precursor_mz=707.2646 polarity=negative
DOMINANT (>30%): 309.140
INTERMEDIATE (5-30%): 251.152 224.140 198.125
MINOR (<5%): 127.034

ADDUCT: [2M-H]-
NEUTRAL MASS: 354.1362
FORMULA: C15H22N4O4S
FRAGMENTS: 224.140 C11H18N3O2-, 198.125 C9H16N3O2-
SMILES: CC(NC(=O)C1CCN(C(=O)N(C)C)CC1)c1ncc(C(=O)O)s1
INSTRUMENT: Bruker timsTOF Pro 2
COLLISION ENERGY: 60 eV
CCS: 265.8
